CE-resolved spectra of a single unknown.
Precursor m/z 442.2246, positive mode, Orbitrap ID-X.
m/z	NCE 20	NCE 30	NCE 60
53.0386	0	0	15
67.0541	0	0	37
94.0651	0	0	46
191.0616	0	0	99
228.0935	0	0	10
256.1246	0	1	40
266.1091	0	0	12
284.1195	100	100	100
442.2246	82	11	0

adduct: [M+H]+
fragments: 284.1195 C16H15FN3O+; 266.1091 C16H13FN3+; 256.1246 C15H15FN3+; 94.0651 C6H8N+; 67.0541 C5H7+; 53.0386 C4H5+
formula: C23H28FN5O3
smiles: CCOC(=O)N1CCN(C(=O)C2CCCN(c3ccc(-c4ccc(F)cc4)nn3)C2)CC1
